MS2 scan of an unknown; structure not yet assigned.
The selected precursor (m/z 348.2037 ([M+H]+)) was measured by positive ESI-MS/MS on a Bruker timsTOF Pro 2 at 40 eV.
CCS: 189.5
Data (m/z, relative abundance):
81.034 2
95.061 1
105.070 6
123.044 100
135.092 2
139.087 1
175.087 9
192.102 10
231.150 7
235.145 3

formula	C17H25N5O3
smiles	C1(NC(=O)c2cc(C)oc2C)CCN(Cc2nc(N(C)C)no2)CC1
